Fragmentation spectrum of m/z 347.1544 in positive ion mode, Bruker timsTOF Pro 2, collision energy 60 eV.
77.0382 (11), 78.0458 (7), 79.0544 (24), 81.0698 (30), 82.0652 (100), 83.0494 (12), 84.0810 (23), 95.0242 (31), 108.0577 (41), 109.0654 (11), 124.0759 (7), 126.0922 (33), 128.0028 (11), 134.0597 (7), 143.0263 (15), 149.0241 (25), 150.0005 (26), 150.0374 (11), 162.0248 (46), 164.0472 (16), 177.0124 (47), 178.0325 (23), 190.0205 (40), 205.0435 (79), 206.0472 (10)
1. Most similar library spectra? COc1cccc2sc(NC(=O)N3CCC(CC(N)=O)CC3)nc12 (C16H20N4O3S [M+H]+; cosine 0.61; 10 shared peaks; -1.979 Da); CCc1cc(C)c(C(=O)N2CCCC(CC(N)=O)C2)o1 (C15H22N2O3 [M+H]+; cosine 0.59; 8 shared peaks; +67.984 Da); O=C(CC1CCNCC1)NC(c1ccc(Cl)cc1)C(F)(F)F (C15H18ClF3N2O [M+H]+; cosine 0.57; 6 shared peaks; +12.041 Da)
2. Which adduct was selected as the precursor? [M+H]+
3. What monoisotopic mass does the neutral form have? 346.1463
4. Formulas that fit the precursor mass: C12H25F3N4S2 (-0.4 ppm), C17H22N4O2S (+2.2 ppm), C16H27Cl2F3 (+8.5 ppm), C17H19FN4O3 (+8.7 ppm); 68 CHNOPSFCl formulas within 10 ppm
5. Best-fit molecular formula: C17H22N4O2S
6. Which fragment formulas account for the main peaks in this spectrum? 205.0435 C10H9N2OS+; 190.0205 C9H6N2OS+; 177.0124 C8H5N2OS+; 162.0248 C8H6N2S+; 126.0922 C7H12NO+; 82.0652 C5H8N+; 81.0698 C6H9+; 79.0544 C6H7+
7. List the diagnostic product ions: 84.0810 = tetrahydropyridinium (piperidine type); 77.0382 = phenyl
8. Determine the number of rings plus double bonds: 9
9. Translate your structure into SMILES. CCc1ccc2nc(NC(=O)N3CCC(CC(N)=O)CC3)sc2c1
